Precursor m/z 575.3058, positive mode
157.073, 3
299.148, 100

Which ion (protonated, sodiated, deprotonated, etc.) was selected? [2M+Na]+
Monoisotopic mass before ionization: 276.1586
Which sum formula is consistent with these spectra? C14H20N4O2
Compound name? 1-acetyl-N-(2-methyl-4,5,6,7-tetrahydro-2H-indazol-4-yl)azetidine-3-carboxamide
What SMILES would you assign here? CC(=O)N1CC(C(=O)NC2CCCc3nn(C)cc32)C1
Instrument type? Bruker timsTOF Pro 2
Energy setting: 40 eV
Collision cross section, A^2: 286.1
